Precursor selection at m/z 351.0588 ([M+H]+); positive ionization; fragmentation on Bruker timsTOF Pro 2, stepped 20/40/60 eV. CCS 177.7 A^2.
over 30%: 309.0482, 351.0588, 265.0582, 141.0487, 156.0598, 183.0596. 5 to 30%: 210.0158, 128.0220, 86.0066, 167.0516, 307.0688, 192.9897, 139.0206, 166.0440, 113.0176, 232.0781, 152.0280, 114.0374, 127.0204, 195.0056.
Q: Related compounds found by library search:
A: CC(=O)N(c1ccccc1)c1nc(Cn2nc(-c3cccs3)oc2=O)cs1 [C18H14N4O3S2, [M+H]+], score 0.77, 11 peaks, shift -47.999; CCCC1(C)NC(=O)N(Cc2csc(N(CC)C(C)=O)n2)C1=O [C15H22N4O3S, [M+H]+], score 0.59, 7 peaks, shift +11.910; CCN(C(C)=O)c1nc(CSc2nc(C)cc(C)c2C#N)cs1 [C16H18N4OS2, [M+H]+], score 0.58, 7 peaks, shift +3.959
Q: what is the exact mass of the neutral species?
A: 350.0507
Q: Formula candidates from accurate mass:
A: C16H15ClF4S (-1.1 ppm), C14H14N4O3S2 (+2.3 ppm), C13H18O7S2 (+6.1 ppm), C10H20ClFN2O4S2 (-6.2 ppm), C14H8F6N2O2 (+7.2 ppm); 137 CHNOPSFCl formulas within 10 ppm
Q: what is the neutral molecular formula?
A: C14H14N4O3S2
Q: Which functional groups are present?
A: amide, thiophene, thiazole
Q: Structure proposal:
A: CCN(C(C)=O)c1nc(Cn2nc(-c3cccs3)oc2=O)cs1
